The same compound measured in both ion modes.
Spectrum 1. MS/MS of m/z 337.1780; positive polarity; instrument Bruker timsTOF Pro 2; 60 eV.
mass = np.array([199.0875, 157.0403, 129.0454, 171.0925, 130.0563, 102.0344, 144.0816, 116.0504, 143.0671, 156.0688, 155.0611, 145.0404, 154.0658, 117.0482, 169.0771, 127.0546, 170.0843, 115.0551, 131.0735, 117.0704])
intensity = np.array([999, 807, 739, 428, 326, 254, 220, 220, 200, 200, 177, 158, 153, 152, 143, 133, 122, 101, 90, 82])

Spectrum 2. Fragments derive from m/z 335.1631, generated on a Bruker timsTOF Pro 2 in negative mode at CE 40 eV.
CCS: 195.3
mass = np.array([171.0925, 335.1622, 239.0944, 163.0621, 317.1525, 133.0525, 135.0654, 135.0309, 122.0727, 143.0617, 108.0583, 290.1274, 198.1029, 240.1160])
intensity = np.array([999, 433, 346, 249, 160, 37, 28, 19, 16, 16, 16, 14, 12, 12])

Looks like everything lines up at 336.1707 from 337.1780 as [M+H]+, 336.1704 from 335.1631 as [M-H]- neutral.
State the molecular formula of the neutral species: C18H20N6O
Key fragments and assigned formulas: from the [M-H]- precursor, 317.1525 C18H17N6-, 239.0944 C13H11N4O-, 171.0925 C11H11N2-, 163.0621 C7H7N4O-, 133.0525 C6H5N4-
Name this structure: 3-cyano-N-(5-cyclopropyl-4-methyl-4H-1,2,4-triazol-3-yl)-4-(pyrrolidin-1-yl)benzamide
Connectivity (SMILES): Cn1c(NC(=O)c2ccc(N3CCCC3)c(C#N)c2)nnc1C1CC1
